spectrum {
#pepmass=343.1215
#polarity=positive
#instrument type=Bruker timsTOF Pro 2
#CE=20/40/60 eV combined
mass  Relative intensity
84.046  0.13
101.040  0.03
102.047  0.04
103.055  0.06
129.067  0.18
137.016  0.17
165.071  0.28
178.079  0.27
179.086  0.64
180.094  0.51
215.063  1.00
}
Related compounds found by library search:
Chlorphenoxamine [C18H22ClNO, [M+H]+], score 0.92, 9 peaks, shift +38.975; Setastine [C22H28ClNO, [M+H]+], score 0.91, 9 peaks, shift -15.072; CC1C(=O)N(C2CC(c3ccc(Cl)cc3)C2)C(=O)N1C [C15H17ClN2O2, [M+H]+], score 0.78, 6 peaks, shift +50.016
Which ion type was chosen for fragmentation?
[M+H]+
Q: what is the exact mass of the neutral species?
342.1135
Which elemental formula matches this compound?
C19H19ClN2O2
In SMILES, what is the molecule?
O=C1CCC(C(=O)NC(Cc2ccccc2Cl)c2ccccc2)N1
